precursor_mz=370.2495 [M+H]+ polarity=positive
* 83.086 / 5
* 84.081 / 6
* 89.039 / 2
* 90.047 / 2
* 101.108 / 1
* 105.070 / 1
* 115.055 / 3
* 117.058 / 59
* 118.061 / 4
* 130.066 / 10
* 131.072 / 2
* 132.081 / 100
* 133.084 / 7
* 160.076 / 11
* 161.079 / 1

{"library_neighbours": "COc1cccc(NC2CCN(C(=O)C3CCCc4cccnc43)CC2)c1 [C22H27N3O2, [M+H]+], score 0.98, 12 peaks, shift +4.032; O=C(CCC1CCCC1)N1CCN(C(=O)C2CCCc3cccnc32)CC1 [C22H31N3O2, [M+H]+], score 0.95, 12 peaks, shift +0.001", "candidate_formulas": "C22H31N3O2 (+1.6 ppm), C14H36ClN7S (-5.2 ppm), C17H29F2N7 (-8.2 ppm), C19H32F5N (-8.8 ppm); 32 CHNOPSFCl formulas within 10 ppm", "formula": "C22H31N3O2", "precursor_ion": "C22H32N3O2+", "smiles": "C(=O)(C1CCCc2cccnc21)N1CCC(NC(=O)C2CCCCC2)CC1", "instrument": "Bruker timsTOF Pro 2", "collision_energy": "60 eV", "ccs": "191.2"}
